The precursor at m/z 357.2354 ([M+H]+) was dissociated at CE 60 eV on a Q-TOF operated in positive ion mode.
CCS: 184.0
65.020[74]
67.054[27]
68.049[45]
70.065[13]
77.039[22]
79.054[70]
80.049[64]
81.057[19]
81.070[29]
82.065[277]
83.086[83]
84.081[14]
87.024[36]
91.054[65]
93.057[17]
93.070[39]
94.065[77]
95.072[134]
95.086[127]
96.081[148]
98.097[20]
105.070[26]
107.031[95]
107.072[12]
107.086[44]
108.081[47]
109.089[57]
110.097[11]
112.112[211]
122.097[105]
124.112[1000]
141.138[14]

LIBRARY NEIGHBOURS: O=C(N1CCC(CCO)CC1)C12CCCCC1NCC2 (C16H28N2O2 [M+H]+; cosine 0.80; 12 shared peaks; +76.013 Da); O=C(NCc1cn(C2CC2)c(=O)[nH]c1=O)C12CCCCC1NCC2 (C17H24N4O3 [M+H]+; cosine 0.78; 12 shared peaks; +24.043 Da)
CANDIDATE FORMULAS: C12H30F2N8S (-0.3 ppm), C19H30F2N2O2 (+1.7 ppm), C19H33FN2OS (-4.6 ppm); 29 CHNOPSFCl formulas within 10 ppm
FORMULA: C19H30F2N2O2
NAME: N-{1-[1-(2-cyclobutylpropanoyl)piperidin-4-yl]cyclopropyl}-3,3-difluorobutanamide
SMILES: C1CCC1C(C)C(=O)N1CCC(C2(NC(=O)CC(C)(F)F)CC2)CC1
